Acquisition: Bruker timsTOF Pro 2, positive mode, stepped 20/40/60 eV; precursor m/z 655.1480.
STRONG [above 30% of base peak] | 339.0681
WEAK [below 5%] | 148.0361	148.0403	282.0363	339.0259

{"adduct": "[2M+Na]+", "neutral_mass": "316.0783", "formula": "C12H11F3N4O3", "smiles": "O=C(COc1ccccc1OCC(F)(F)F)Nc1nnc[nH]1"}
